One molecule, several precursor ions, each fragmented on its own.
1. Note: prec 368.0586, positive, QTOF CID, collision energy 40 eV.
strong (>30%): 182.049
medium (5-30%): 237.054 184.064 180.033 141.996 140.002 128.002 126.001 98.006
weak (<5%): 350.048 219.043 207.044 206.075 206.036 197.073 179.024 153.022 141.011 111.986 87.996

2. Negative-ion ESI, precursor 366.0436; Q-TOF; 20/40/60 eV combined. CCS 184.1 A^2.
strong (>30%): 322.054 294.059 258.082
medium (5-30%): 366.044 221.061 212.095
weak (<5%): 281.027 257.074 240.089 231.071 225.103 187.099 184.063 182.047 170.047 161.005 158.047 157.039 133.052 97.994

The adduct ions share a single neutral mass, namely 367.0513 from 368.0586 as [M+H]+; 367.0509 from 366.0436 as [M-H]-.
Molecular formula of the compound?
C14H14ClN5O3S
Fragment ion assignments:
from the [M-H]- precursor, 322.054 C13H13ClN5OS-; 294.059 C12H13ClN5S-; 258.082 C12H12N5S-; 221.061 C10H10ClN4-; 187.099 C10H11N4-
Compound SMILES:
O=C(O)c1csc(CNC(=O)c2nc(N3CCCC3)ncc2Cl)n1
